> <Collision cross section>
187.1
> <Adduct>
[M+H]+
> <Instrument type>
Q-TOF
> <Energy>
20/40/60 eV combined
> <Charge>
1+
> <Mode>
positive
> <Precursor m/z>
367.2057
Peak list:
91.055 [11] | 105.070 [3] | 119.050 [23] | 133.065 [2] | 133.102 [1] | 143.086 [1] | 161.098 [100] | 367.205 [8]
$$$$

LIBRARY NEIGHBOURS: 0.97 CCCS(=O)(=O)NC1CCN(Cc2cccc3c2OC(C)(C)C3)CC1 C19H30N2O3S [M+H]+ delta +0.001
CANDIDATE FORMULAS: C16H31FN2O4S (-1.2 ppm), C19H30N2O3S (+1.9 ppm), C16H29ClF2N4O (-3.7 ppm), C15H32ClN4O2P (+9.0 ppm); 49 CHNOPSFCl formulas within 10 ppm
FORMULA: C19H30N2O3S
GROUPS: secondary amine; sulfonamide; benzene ring; piperidine
SMILES: CCCS(=O)(=O)N1CCC(NCc2cccc3c2OC(C)(C)C3)CC1
